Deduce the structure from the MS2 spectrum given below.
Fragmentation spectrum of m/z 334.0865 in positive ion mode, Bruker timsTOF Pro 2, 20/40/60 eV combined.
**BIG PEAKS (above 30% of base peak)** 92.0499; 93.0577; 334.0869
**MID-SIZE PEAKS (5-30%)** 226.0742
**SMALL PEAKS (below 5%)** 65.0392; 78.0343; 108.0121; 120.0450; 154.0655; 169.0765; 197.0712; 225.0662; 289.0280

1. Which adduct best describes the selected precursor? [M+H]+
2. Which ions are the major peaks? 226.0742 C13H10N2O2+; 225.0662 C13H9N2O2+; 93.0577 C6H7N+; 92.0499 C6H6N+
3. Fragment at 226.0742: C13H10N2O2+
4. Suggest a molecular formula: C15H15N3O4S
5. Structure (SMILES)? CN(C)S(=O)(=O)c1ccc2c(c1)oc(=O)n2Cc1ccccn1
